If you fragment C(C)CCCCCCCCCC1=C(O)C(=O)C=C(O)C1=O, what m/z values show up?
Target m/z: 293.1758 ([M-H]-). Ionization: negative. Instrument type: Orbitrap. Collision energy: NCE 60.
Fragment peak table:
41.0031 8 C2HO-
59.0137 5
80.0267 2 C5H4O-
87.0087 3
95.0138 24 C5H3O2-
96.0217 100 C5H4O2-
110.0373 3 C6H6O2-
111.0088 8 C5H3O3-
123.0088 28 C6H3O3-
124.0165 94 C6H4O3-
125.0244 3 C6H5O3-
137.0244 2 C7H5O3-
138.0322 3 C7H6O3-
152.0115 46 C7H4O4-
153.0193 3 C7H5O4-
165.0192 18 C8H5O4-
166.0271 12 C8H6O4-
195.1750 5 C13H23O-
265.1797 14 C16H25O3-
293.1745 8 C17H25O4-
